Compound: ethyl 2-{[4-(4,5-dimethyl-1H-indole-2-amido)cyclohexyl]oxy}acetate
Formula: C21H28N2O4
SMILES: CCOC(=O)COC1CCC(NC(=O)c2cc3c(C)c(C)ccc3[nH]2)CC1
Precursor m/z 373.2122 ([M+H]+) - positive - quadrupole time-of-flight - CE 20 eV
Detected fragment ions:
data <- data.frame(mz = c(269.165, 146.097, 172.077, 189.103, 373.213),
  intensity = c(100, 16, 14, 5, 4))
